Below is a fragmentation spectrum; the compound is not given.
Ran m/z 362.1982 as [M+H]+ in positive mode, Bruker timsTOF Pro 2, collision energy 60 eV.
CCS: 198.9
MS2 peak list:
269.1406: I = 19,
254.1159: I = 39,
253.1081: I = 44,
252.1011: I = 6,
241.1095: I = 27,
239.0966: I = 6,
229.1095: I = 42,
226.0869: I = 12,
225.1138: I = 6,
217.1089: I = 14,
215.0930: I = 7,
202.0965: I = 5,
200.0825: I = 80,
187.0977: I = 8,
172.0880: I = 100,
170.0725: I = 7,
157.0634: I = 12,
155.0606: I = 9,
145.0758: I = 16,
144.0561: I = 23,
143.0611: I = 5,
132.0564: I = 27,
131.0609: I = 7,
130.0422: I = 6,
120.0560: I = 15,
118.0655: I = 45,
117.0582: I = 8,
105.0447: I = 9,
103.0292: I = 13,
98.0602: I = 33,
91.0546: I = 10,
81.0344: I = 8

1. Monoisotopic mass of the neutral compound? 361.1903
2. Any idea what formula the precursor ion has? C21H24N5O+
3. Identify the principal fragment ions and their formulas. 253.1081 C14H13N4O+, 229.1095 C12H13N4O+, 200.0825 C11H10N3O+, 172.0880 C10H10N3+, 118.0655 C8H8N+
4. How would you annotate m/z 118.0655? C8H8N+
5. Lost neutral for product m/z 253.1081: C7H11N
6. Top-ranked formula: C21H23N5O
7. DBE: 13
8. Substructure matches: aniline nitrogen; benzene ring; pyridine; pyrrolidine; pyrimidine
9. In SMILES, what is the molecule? CCc1cc(=O)[nH]c(-c2ccc(N3CCC(Nc4ccccc4)C3)nc2)n1
